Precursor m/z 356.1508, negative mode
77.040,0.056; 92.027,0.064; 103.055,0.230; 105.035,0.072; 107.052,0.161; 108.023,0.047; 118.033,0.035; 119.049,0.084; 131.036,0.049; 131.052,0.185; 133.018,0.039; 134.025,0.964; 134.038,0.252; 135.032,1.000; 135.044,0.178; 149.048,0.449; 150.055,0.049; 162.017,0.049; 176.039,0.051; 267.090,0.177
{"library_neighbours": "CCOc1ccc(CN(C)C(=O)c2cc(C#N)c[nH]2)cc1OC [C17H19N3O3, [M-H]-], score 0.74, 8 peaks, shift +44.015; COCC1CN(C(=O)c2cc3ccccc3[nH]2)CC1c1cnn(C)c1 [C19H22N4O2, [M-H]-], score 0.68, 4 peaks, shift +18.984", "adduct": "[M-H]-", "candidate_formulas": "C20H23NO5 (+1.3 ppm), C11H22F3N7OS (+6.2 ppm), C20H24ClN3O (-7.6 ppm), C8H20F5N7O3 (+9.2 ppm); 56 CHNOPSFCl formulas within 10 ppm", "formula": "C20H23NO5", "fragments": "135.044 C8H7O2-; 134.038 C8H6O2-; 131.052 C9H7O-; 107.052 C7H7O-; 103.055 C8H7-", "rdbe": "10", "smiles": "COc1ccc(OC)c(C(C)NC(=O)CCc2ccc(C(=O)O)cc2)c1", "instrument": "Bruker timsTOF Pro 2", "collision_energy": "60 eV", "ccs": "183.0"}
